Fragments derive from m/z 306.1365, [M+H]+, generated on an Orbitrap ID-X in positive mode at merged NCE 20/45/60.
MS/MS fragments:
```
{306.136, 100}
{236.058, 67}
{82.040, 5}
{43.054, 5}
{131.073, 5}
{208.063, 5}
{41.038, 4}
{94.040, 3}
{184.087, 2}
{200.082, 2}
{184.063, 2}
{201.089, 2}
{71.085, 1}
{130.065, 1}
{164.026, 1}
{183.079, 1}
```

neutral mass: 305.1295
precursor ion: C16H21ClN3O+
fragments: 236.058 C11H11ClN3O+, 208.063 C10H11ClN3+, 82.040 C3H4N3+, 43.054 C3H7+, 41.038 C3H5+
formula: C16H20ClN3O
rdbe: 8
groups: aniline nitrogen, benzene ring, aryl chloride
smiles: Cc1c(Cl)cccc1-n1ccnc(NCCC(C)C)c1=O
